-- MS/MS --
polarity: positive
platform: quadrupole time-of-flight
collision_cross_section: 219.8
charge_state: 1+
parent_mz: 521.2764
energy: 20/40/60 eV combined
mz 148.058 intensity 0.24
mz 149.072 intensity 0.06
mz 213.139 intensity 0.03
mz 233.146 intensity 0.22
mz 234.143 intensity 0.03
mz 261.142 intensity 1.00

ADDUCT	[2M+H]+
FORMULA	C12H18F2N2O2
FRAGMENTS	233.146 C11H19F2N2O+, 148.058 C6H8F2NO+
GROUPS	amide; lactam; piperazine
SMILES	CC(C)CC1C(=O)NCCN1C(=O)C1CC1(F)F
